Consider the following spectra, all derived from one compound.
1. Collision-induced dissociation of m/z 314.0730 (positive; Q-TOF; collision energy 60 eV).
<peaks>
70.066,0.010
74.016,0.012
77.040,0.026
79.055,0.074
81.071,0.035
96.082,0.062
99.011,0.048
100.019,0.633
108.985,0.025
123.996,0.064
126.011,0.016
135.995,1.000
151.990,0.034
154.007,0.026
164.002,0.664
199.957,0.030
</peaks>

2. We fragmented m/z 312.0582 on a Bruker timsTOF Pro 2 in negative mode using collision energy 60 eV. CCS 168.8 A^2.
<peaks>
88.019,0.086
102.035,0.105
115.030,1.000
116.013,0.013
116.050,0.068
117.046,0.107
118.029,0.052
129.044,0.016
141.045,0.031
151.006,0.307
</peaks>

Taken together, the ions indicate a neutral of 313.0657 from 314.0730 as [M+H]+; 313.0655 from 312.0582 as [M-H]-.
1. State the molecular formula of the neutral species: C13H16ClN3O2S
2. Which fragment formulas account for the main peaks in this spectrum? from the [M+H]+ precursor, 135.995 C7H3ClN+, 100.019 C7H2N+, 99.011 C7HN+, 96.082 C6H10N+, 79.055 C6H7+
3. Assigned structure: N#Cc1ccc(S(=O)(=O)NCCC2CCCN2)c(Cl)c1
